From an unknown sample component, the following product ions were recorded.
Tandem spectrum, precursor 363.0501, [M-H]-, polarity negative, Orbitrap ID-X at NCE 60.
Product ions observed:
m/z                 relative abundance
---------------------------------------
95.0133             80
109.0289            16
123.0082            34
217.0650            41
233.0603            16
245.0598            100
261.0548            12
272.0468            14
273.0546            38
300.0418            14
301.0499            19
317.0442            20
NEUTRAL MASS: 364.0583
PRECURSOR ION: C20H11O7-
FRAGMENTS: 317.0442 C19H9O5-; 301.0499 C19H9O4-; 273.0546 C18H9O3-; 123.0082 C6H3O3-; 95.0133 C5H3O2-
NEUTRAL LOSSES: CH2O2 (formic acid (or H2O + CO)) to 317.0442
FORMULA: C20H12O7
RDBE: 15
CLASS: 1-benzopyrans
GROUPS: lactone, phenol, benzene ring
SMILES: O=C1OC2(c3ccccc31)c1ccc(O)c(O)c1Oc1c2ccc(O)c1O
NAME: Gallein
